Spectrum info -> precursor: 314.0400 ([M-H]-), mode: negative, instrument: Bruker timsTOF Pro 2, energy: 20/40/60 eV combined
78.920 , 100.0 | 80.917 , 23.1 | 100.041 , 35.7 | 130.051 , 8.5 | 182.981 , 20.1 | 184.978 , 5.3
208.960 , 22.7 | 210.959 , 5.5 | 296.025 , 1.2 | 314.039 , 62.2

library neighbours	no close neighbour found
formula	C13H18BrNO3
precursor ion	C13H17BrNO3-
fragments	208.960 C9H6BrO-, 182.981 C8H8Br-, 130.051 C5H8NO3-, 100.041 C4H6NO2-, 78.920 Br-
diagnostic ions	78.920 = bromide
smiles	Cc1cc(Br)ccc1CC(=O)NC(C)(CO)CO
